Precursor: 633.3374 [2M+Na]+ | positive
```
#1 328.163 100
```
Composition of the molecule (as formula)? C16H23N3O3
Label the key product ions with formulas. 328.163 C16H23N3NaO3+
Instrument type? Bruker timsTOF Pro 2
Collision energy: 20 eV
Collision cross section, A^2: 247.5
